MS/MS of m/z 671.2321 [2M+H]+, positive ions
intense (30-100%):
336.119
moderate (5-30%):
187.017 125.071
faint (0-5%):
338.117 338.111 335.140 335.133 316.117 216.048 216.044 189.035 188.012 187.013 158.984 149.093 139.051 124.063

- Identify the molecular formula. C13H19F2N3O3S
- Resolved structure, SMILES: O=S(=O)(NCC1CCCCC1(F)F)c1cnn2c1OCCC2
- Name: N-[(2,2-difluorocyclohexyl)methyl]-5H,6H,7H-pyrazolo[3,2-b][1,3]oxazine-3-sulfonamide
- MS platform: Bruker timsTOF Pro 2
- Energy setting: 60 eV
- CCS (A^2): 254.5
